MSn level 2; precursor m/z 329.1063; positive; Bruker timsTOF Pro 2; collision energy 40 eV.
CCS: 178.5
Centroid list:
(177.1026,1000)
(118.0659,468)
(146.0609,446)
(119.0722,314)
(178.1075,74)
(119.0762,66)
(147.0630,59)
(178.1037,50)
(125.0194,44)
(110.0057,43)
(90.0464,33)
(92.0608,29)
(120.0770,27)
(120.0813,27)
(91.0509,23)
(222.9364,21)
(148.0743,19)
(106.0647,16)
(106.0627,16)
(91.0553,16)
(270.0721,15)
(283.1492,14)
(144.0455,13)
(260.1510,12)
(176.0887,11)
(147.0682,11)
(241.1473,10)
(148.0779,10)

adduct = [M+H]+
formula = C16H16N4O2S
smiles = N(C)C(=O)Cc1ccc(NCc2nc(-c3cccs3)no2)cc1
